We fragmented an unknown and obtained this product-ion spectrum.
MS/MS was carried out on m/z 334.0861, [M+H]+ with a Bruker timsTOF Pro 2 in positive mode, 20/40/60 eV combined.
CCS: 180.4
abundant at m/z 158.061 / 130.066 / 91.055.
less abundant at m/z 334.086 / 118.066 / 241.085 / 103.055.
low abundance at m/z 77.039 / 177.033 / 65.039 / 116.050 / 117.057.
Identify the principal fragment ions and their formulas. 158.061 C10H8NO+, 130.066 C9H8N+, 118.066 C8H8N+, 91.055 C7H7+
The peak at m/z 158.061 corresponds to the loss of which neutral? C5H8N2O3S
Formula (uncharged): C15H15N3O4S
Canonical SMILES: S(=O)(=O)(CC)Cc1noc(-c2cc(-c3ccc(C)cc3)no2)n1
